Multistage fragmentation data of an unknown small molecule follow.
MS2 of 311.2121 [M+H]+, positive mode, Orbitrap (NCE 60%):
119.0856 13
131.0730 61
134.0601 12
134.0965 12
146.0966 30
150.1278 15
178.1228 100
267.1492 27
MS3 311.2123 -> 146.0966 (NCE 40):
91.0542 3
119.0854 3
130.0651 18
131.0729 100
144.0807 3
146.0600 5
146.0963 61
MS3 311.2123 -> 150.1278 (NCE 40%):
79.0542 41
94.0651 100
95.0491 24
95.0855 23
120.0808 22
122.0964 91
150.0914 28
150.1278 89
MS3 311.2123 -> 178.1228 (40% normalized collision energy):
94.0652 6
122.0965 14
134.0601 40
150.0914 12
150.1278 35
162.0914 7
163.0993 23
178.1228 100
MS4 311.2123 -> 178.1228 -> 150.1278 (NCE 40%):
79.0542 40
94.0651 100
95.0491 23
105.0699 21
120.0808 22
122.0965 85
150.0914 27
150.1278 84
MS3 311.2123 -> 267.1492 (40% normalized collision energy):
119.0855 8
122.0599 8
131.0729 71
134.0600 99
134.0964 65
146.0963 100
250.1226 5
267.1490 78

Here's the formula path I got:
C20H27N2O+ -(C10H15NO)-> C10H12N+
C20H27N2O+ -(C10H11NO)-> C10H16N+
C20H27N2O+ -(C3H8)-> C17H19N2O+
FORMULA: C20H26N2O
SMILES: CCN(CC)c1ccc(C=Nc2c(C)cc(C)cc2C)c(O)c1
